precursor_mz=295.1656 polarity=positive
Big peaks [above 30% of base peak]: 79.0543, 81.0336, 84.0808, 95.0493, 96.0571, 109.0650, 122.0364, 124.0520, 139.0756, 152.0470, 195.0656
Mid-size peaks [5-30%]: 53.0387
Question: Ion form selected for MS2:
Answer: [M+H]+
Question: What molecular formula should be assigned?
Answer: C15H22N2O4
Question: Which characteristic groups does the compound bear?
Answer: amide, methoxy, secondary amine, benzene ring, piperidine
Question: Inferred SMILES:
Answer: COc1cc(C(=O)NC2CCCNC2)cc(OC)c1OC
Question: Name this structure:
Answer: troxipide
Question: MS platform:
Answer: Orbitrap ID-X
Question: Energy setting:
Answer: NCE 60%
